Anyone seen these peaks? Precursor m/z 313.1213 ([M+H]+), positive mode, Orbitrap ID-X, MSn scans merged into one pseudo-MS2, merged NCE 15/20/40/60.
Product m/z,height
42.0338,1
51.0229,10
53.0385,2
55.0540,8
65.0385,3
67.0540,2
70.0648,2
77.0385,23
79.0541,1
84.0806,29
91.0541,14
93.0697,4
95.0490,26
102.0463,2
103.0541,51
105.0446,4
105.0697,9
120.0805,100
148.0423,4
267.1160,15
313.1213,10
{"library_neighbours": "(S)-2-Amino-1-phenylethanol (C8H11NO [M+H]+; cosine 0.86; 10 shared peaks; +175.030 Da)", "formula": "C14H20N2O4S", "precursor_ion": "C14H21N2O4S+", "smiles": "CC1CCCN1S(=O)(=O)NC(Cc1ccccc1)C(=O)O"}
